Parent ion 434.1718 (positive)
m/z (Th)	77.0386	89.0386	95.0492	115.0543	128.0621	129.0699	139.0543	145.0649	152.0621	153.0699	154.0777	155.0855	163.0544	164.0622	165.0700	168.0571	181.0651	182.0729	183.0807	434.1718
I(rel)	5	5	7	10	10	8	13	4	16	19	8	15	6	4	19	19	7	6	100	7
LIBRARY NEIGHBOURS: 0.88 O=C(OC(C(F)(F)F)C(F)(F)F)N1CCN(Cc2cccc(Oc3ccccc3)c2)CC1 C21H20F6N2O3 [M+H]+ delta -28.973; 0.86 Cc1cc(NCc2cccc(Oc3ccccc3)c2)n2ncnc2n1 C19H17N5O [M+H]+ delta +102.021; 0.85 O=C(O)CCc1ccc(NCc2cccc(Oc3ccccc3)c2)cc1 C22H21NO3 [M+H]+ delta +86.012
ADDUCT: [M+H]+
FORMULA: C24H23N3O5
FRAGMENTS: 183.0807 C13H11O+; 168.0571 C12H8O+; 165.0700 C13H9+
SMILES: O=C(Oc1ccc([N+](=O)[O-])cc1)N1CCN(Cc2cccc(Oc3ccccc3)c2)CC1
INSTRUMENT: Orbitrap ID-X, MSn scans merged into one pseudo-MS2
COLLISION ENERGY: stepped or merged NCE 20/30/40/60
